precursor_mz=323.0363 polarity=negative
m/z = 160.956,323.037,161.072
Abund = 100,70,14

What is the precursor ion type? [M-H]-
Mass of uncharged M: 324.0432
Which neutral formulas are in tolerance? C10H10F6O5 (+1.0 ppm), C15H14Cl2N2O2 (+1.1 ppm), C6H12F4N6OS2 (-4.4 ppm); 112 CHNOPSFCl formulas within 10 ppm
Molecular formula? C15H14Cl2N2O2
SMILES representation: Clc1cc(OC2CCN(C(=O)c3cc[nH]c3)C2)ccc1Cl
Can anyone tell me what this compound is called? 3-[3-(3,4-dichlorophenoxy)pyrrolidine-1-carbonyl]-1H-pyrrole
Instrument: Bruker timsTOF Pro 2
Collision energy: 20 eV
Collision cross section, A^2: 179.7
